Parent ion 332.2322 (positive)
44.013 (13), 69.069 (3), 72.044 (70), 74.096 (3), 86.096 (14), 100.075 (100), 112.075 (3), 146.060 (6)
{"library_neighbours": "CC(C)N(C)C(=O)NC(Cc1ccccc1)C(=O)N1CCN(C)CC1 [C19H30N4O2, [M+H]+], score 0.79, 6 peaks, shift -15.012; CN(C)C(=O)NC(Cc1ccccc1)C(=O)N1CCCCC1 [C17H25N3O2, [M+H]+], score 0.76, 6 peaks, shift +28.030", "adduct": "[M+H]+", "formula": "C19H29N3O2", "fragments": "146.060 C9H8NO+; 100.075 C5H10NO+; 86.096 C5H12N+; 72.044 C3H6NO+; 44.013 CH2NO+", "smiles": "CCN(CC)C(=O)NC(Cc1ccccc1)C(=O)N1CCCCC1", "instrument": "Orbitrap ID-X", "collision_energy": "NCE 60"}
